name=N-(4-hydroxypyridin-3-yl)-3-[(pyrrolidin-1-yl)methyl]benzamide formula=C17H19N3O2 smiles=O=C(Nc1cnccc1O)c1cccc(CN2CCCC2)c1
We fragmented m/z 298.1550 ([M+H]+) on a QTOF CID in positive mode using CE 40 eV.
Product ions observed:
m/z=90.0475 y=0.07; m/z=91.0555 y=0.24; m/z=118.0425 y=0.15; m/z=119.0501 y=1.00; m/z=137.0353 y=0.06; m/z=156.0463 y=0.02; m/z=182.0609 y=0.03; m/z=185.0711 y=0.05; m/z=198.0553 y=0.05; m/z=198.0794 y=0.02; m/z=199.0872 y=0.07; m/z=210.0551 y=0.02; m/z=210.0794 y=0.13; m/z=211.0881 y=0.13; m/z=227.0819 y=0.15
Collision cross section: 173.3
